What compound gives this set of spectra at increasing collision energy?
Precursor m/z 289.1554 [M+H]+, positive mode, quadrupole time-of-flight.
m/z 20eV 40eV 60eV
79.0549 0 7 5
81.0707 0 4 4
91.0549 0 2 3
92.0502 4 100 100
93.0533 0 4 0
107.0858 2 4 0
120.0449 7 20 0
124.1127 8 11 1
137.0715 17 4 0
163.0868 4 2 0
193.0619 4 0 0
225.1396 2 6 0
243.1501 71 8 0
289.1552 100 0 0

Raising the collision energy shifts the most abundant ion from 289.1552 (C16H21N2O3+) to 92.0502 (C6H6N+).
FRAGMENTS: 243.1501 C15H19N2O+; 137.0715 C7H9N2O+; 124.1127 C8H14N+; 120.0449 C7H6NO+; 92.0502 C6H6N+
FORMULA: C16H20N2O3
SMILES: C1CCCC2CC(C(=O)O)N(C(=O)c3cccc(C)n3)C12
